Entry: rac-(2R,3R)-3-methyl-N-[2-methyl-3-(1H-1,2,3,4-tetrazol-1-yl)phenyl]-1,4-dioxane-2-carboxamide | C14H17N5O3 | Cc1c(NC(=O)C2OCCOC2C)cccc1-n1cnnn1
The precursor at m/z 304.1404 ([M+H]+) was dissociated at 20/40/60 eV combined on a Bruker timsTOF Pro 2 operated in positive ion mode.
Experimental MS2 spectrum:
large (> 30 %): 146.072,304.141 [C14H18N5O3+],148.086,174.066. medium (5–30 %): 101.060 [C5H9O2+],133.064,119.061,131.061,214.098,170.072,171.081,118.053.
CCS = 180.5
